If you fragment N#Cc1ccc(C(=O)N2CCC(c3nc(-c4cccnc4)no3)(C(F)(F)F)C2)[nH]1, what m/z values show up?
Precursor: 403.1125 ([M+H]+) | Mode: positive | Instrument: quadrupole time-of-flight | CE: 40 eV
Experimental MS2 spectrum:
265.0902   100, 285.0963   80 <C12H12F3N4O+>, 245.0838   6 <C12H10FN4O+>, 242.0543   2 <C10H7F3N3O+>
Collision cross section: 181.2
